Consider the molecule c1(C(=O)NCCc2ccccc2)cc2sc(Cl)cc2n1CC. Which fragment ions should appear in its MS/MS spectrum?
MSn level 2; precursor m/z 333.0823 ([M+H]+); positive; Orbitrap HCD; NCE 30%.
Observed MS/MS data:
ion 105.0695: 31 C8H9+
ion 130.9713: 2
ion 148.0753: 8 C9H10NO+
ion 151.0446: 12 C8H9NS+
ion 186.0136: 100 C8H9ClNS+
ion 211.9929: 71 C9H7ClNOS+
